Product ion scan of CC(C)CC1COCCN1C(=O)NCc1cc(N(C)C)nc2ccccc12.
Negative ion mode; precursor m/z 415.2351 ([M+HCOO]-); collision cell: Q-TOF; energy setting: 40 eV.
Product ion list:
mz=171.0936 rel_int=0.44 label=C11H11N2-; mz=226.0983 rel_int=1.00 label=C13H12N3O-; mz=369.2256 rel_int=0.09
